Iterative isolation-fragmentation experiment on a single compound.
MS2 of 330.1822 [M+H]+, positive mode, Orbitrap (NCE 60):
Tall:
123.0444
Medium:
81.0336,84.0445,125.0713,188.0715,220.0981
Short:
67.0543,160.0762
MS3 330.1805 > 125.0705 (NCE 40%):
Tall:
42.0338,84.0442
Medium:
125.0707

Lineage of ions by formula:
C18H24N3O3+ -(C12H15NO2)-> C6H9N2O+
Which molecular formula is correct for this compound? C18H23N3O3. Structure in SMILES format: Cc1cc(OC2CCN(C(=O)c3cc(C)oc3C)CC2)nc(C)n1.
